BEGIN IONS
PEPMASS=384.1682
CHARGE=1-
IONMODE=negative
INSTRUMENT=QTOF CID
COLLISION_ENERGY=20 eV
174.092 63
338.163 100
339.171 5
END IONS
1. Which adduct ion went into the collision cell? [M+HCOO]-
2. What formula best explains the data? C18H21N5O2
3. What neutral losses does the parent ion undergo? CH2O2 (formic acid from the adduct) to 338.163
4. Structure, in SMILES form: O=C(NCc1nnc2n1CCC2)NC(C)c1oc2ccccc2c1C
